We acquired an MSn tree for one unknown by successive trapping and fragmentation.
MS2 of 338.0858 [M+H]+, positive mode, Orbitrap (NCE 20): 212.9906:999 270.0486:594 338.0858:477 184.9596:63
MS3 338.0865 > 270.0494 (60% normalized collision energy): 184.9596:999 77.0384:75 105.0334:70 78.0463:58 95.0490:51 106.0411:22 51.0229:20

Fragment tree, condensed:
C15H21BrN3O+ -(C3H4N2)-> C12H17BrNO+
{"formula": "C15H20BrN3O", "smiles": "C(C)Oc1ccc(CNCCCn2ccnc2)cc1Br"}
